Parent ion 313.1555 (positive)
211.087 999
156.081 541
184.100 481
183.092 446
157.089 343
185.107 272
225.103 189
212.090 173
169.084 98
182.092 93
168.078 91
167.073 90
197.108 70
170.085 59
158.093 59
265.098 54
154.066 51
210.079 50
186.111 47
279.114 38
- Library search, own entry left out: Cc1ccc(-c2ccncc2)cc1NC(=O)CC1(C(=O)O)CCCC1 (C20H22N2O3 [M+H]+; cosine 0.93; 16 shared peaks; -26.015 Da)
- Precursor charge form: [M+H]+
- Uncharged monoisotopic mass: 312.1474
- Formula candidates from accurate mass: C15H21FN2O4 (-1.0 ppm), C18H20N2O3 (+2.7 ppm), C8H21FN8O2S (-3.2 ppm), C9H25N6O2PS (-4.8 ppm), C18H20F4 (-6.1 ppm); 36 CHNOPSFCl formulas within 10 ppm
- What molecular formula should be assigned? C18H20N2O3
- Which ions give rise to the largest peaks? 211.087 C13H11N2O+, 184.100 C12H12N2+, 156.081 C11H10N+
- Total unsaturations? 10
- Candidate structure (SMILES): Cc1ccc(-c2ccncc2)cc1NC(=O)CC(C)(C)C(=O)O
- MS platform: Bruker timsTOF Pro 2
- Energy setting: 60 eV
- Collision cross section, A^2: 182.5
